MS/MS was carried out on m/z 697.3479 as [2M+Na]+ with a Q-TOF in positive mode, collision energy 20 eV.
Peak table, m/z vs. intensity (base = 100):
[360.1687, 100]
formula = C20H23N3O2
fragments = 360.1687 C20H23N3NaO2+
